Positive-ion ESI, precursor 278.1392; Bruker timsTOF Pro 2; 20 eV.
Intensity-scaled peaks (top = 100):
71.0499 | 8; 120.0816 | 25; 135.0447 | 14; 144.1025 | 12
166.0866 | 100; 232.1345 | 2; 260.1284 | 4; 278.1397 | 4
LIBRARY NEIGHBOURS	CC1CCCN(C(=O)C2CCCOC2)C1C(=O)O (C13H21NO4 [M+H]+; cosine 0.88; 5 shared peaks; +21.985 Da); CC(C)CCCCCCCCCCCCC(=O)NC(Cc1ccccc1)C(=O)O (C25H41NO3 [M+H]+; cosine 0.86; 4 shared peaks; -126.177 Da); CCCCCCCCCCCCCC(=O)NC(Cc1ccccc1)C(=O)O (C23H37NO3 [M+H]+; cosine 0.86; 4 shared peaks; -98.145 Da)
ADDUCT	[M+H]+
NEUTRAL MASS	277.1314
CANDIDATE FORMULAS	C15H19NO4 (+1.9 ppm), C16H15N5 (-3.0 ppm), C13H24FNS2 (-5.4 ppm); 15 CHNOPSFCl formulas within 10 ppm
FORMULA	C15H19NO4
FRAGMENTS	260.1284 C15H18NO3+, 166.0866 C9H12NO2+, 144.1025 C7H14NO2+, 135.0447 C8H7O2+, 120.0816 C8H10N+, 71.0499 C4H7O+
SMILES	CN(C(=O)CC1CCCO1)C(C(=O)O)c1ccccc1
